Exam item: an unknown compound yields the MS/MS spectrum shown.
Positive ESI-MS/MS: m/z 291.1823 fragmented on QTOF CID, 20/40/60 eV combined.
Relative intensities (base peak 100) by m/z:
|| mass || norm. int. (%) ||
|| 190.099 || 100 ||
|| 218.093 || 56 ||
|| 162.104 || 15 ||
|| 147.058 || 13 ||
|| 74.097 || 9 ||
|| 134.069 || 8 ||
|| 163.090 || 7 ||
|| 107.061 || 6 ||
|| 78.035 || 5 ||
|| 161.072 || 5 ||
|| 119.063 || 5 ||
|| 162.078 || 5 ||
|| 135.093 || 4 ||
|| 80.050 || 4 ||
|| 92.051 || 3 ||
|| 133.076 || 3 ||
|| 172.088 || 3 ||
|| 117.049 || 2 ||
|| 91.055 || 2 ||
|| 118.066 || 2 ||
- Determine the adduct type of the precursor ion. [M+H]+
- Suggest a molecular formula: C15H22N4O2
- Compound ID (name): 2-(5-cyano-3,4-diethyl-6-oxo-1,6-dihydropyridazin-1-yl)-N,N-diethylacetamide
- Elucidated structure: CCc1nn(CC(=O)N(CC)CC)c(=O)c(C#N)c1CC
